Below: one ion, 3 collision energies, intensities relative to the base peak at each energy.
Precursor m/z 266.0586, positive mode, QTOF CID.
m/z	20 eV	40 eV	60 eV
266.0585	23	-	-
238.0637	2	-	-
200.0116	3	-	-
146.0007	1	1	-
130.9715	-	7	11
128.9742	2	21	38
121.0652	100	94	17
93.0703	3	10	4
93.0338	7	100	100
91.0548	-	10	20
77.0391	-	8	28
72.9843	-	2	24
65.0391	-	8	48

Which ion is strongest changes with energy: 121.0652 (C8H9O+) at the low end, 93.0338 (C6H5O+) at the high end.
Adduct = [M+H-CH3OH]+
Fragments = 128.9742 C5H2ClO2+; 121.0652 C8H9O+; 93.0338 C6H5O+; 91.0548 C7H7+; 77.0391 C6H5+; 72.9843 C3H2Cl+; 65.0391 C5H5+
Formula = C14H16ClNO4
Smiles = c1(Cl)ccc(C(=O)NC2C3CCC(C3)C2C(=O)OC)o1
Name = methyl 3-(5-chlorofuran-2-amido)bicyclo[2.2.1]heptane-2-carboxylate
